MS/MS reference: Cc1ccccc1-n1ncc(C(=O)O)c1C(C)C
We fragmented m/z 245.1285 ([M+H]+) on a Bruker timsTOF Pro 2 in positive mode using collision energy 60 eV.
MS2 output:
strong (>30%): 77.039 91.055 103.055 117.058 130.065
medium (5-30%): 65.039 79.055 89.039 90.046 105.070 115.054 116.050 128.049 142.053 143.073 144.081 155.060 157.076 169.077
Collision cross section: 154.1
